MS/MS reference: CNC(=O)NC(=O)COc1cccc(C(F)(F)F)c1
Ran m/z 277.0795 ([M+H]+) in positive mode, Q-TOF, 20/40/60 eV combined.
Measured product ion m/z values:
{"peak_list": [[145.026, 100, "C7H4F3+"], [175.037, 73, "C8H6F3O+"], [127.036, 31], [220.058, 27, "C9H9F3NO2+"], [143.031, 11], [173.032, 10], [196.029, 7], [147.041, 6, "C7H6F3+"], [95.028, 5], [200.049, 4], [115.051, 4, "C4H7N2O2+"], [200.053, 3], [221.066, 2], [252.075, 2]]}
